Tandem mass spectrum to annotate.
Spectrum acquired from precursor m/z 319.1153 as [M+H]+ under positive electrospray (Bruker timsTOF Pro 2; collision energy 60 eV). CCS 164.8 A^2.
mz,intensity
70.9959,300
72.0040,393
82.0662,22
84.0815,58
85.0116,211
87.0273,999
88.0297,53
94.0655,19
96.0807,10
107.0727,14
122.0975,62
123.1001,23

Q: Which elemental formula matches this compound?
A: C13H22N2O3S2
Q: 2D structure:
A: CSC1(C(=O)N2CCCC(N3CCCS3(=O)=O)C2)CC1
